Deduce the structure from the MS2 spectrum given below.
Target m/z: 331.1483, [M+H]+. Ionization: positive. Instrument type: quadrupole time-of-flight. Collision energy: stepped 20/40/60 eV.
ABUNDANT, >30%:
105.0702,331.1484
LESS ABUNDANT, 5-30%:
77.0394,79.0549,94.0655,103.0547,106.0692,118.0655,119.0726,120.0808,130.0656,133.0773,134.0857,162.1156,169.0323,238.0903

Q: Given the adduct [M+H]+, what is the neutral mass? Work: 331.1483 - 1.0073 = 330.1410 Da.
Formula: C18H22N2O2S, +2.5 ppm, RDBE 9 (one of 60 candidates at 10 ppm).
Sub-formulas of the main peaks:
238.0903 C12H16NO2S+, loss of C6H7N
169.0323 C8H9O2S+, loss of C10H14N2
162.1156 C10H14N2+, loss of C8H9O2S
119.0726 C8H9N+, loss of C10H14NO2S
118.0655 C8H8N+, loss of C10H15NO2S
105.0702 C8H9+, loss of C10H14N2O2S
94.0655 C6H8N+, loss of C12H15NO2S
79.0549 C6H7+, loss of C12H16N2O2S
77.0394 C6H5+, loss of C12H18N2O2S; phenyl
Output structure c1ccccc1NC1CCN(S(=O)(=O)c2ccc(C)c(C)c2)C1, formula C18H22N2O2S.
